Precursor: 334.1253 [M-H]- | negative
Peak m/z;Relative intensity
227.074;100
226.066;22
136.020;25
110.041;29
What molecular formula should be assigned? C21H18FNO2. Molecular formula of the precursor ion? C21H17FNO2-. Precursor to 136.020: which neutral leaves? C14H14O. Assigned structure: Cc1cccc(OCc2ccc(C(=O)Nc3ccc(F)cc3)cc2)c1. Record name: N-(4-fluorophenyl)-4-[(3-methylphenoxy)methyl]benzamide. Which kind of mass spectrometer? Orbitrap ID-X. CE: 60% (normalized).
